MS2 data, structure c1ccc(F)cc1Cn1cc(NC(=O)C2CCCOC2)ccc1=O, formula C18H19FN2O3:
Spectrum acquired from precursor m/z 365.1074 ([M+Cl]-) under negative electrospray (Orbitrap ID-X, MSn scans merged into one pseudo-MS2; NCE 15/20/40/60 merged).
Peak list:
107.0252:5[C5H3N2O-] 108.0328:5[C5H4N2O-] 135.0200:100[C6H3N2O2-] 220.0853:33[C11H12N2O3-] 329.1307:79[C18H18FN2O3-] 365.1076:8
